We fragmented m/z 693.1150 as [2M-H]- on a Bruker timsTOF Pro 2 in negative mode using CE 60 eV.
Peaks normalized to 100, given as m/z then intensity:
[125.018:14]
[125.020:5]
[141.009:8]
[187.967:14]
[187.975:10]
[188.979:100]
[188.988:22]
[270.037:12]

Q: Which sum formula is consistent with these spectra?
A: C14H18ClNO5S
Q: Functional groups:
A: carboxylic acid, methoxy, sulfonamide, benzene ring, pyrrolidine, aryl chloride
Q: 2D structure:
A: COCC1(C(=O)O)CCCN1S(=O)(=O)c1ccc(Cl)c(C)c1
